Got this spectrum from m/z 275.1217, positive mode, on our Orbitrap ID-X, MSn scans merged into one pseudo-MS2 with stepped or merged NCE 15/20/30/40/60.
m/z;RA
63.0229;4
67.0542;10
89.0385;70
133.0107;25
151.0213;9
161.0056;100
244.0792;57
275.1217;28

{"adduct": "[M+H]+", "candidate_formulas": "C15H18N2OS (+1.6 ppm), C12H19FN2O2S (-2.6 ppm), C14H20ClFO2 (+3.1 ppm); 12 CHNOPSFCl formulas within 5 ppm", "formula": "C15H18N2OS", "fragments": "244.0792 C14H14NOS+; 161.0056 C9H5OS+; 133.0107 C8H5S+; 67.0542 C5H7+; 63.0229 C5H3+", "smiles": "CN(C(=O)c1cc2ccccc2s1)C(CN)C1CC1"}
